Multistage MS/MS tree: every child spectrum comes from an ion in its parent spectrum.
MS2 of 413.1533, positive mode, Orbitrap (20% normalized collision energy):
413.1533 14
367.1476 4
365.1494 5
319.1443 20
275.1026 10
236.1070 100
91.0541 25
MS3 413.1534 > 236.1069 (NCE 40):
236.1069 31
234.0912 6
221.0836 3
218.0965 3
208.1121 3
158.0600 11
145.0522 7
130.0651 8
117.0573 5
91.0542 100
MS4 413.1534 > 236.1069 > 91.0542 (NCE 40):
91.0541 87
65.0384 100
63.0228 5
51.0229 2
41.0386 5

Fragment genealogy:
C22H25N2O4S+ -(C6H11NO3S)-> C16H14NO+ -(C9H7NO)-> C7H7+
Adduct	[M+H]+
Formula	C22H24N2O4S
Smiles	CSCCC(NC(=O)Cn1ccc2cc(OCc3ccccc3)ccc21)C(=O)O
